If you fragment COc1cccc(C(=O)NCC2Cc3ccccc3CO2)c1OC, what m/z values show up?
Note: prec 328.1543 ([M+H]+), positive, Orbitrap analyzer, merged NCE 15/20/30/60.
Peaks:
# Low abundance, ≤ 5 %
95.0489, 168.0418, 79.0540
# Less abundant, 5–30 %
150.0310, 121.0282
# Abundant, > 30 %
165.0545, 328.1541, 122.0361
